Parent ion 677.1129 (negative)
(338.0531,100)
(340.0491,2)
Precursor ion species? [2M-H]-. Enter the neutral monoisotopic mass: 339.0599. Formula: C15H17NO4S2. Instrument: Bruker timsTOF Pro 2. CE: 20 eV. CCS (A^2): 243.8.
